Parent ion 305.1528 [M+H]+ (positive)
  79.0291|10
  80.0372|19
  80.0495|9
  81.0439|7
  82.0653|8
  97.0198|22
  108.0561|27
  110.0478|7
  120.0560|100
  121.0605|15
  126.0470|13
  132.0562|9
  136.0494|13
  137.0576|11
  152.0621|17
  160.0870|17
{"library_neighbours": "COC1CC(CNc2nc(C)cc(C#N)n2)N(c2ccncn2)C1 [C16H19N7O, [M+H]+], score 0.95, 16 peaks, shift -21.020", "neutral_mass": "304.1448", "candidate_formulas": "C13H21F5O2 (-2.1 ppm), C14H17FN6O (+2.4 ppm), C13H22ClFN4O (-3.6 ppm), C18H21FO3 (-6.4 ppm); 30 CHNOPSFCl formulas within 10 ppm", "formula": "C14H17FN6O", "fragments": "160.0870 C9H10N3+, 152.0621 C7H7FN3+, 136.0494 C6H6N3O+, 126.0470 C5H5FN3+, 120.0560 C6H6N3+, 108.0561 C5H6N3+, 97.0198 C4H2FN2+, 80.0372 C4H4N2+", "smiles": "COC1CC(CNc2ncc(F)cn2)N(c2ccncn2)C1", "instrument": "Bruker timsTOF Pro 2", "collision_energy": "60 eV", "ccs": "169.1"}
